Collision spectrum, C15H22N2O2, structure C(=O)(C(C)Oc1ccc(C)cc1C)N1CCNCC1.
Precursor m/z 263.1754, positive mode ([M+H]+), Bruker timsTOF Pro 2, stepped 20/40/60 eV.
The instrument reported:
mz[68.050]=0.199,mz[77.039]=0.290,mz[79.055]=0.256,mz[85.076]=0.812,mz[86.084]=0.378,mz[87.092]=0.496,mz[103.055]=0.164,mz[105.071]=0.616,mz[113.108]=0.674,mz[142.111]=0.455,mz[149.097]=1.000,mz[263.176]=0.538
Ion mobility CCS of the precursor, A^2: 163.6
